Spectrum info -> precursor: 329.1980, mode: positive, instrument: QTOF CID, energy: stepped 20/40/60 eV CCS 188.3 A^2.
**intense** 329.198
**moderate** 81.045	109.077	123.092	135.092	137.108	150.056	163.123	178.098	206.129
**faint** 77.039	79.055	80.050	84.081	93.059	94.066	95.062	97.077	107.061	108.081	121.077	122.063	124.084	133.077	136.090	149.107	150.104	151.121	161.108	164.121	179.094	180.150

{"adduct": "[M+H]+", "formula": "C18H24N4O2", "groups": "amide, piperidine, pyrazole", "smiles": "CCn1nccc1C1CCN(C(=O)c2noc3c2CCCC3)CC1"}
